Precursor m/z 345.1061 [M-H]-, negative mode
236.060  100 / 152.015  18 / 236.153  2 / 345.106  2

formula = C18H16F2N2O3
fragments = 236.060 C11H9FN2O3-, 152.015 C7H3FNO2-
groups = amide; lactam; benzene ring; aryl fluoride
smiles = O=C1CCC(C(=O)Nc2ccc(OCc3cccc(F)c3)c(F)c2)N1
name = N-{3-fluoro-4-[(3-fluorophenyl)methoxy]phenyl}-5-oxopyrrolidine-2-carboxamide
instrument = Bruker timsTOF Pro 2
collision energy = 20 eV
ccs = 188.3
